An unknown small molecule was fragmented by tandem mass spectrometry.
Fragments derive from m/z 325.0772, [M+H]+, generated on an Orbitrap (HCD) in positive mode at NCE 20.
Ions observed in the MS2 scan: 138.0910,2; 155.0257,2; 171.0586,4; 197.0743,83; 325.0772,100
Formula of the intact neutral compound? C15H17ClN2O2S
functional_groups: thioether, benzene ring, pyrimidine, aryl chloride
Structure, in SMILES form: CCCc1cc(=O)nc(SCCOc2ccc(Cl)cc2)[nH]1
